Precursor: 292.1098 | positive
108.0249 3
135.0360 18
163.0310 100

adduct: [M+H]+
neutral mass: 291.1019
formula: C14H14FN3O3
groups: ester, amide, methoxy, benzene ring, imidazole, aryl fluoride
smiles: COC(=O)C1(CNC(=O)c2ccc3[nH]cnc3c2F)CC1
instrument: Bruker timsTOF Pro 2
collision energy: 40 eV
ccs: 164.9
